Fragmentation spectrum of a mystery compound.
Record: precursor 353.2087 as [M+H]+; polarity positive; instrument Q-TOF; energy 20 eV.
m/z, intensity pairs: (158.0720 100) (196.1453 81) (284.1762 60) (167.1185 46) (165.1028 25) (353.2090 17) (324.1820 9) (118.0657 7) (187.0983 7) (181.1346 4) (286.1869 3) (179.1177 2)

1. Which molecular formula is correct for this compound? C19H24N6O
2. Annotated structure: Cn1nccc1C1OCCCC1CNC(c1ccccc1)c1nnc[nH]1
3. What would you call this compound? {[(2R,3S)-2-(1-methyl-1H-pyrazol-5-yl)oxan-3-yl]methyl}[phenyl(4H-1,2,4-triazol-3-yl)methyl]amine
